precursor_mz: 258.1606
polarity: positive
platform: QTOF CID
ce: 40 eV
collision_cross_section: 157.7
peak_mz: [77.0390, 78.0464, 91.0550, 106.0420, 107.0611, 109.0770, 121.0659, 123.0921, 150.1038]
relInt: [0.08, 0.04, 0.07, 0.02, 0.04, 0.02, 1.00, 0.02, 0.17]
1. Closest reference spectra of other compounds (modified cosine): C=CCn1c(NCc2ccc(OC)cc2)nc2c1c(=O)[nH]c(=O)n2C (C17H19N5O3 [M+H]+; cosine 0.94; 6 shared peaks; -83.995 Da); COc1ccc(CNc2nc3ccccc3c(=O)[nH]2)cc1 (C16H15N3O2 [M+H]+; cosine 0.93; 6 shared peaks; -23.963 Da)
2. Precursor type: [M+H]+
3. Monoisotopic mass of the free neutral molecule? 257.1528
4. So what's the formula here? C15H19N3O
5. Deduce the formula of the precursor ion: C15H20N3O+
6. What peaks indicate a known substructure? 121.0659 = methoxybenzyl, 91.0550 = benzyl/tropylium, 77.0390 = phenyl
7. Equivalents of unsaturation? 8
8. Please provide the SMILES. COc1ccc(CN(C)c2nc(C)cc(C)n2)cc1
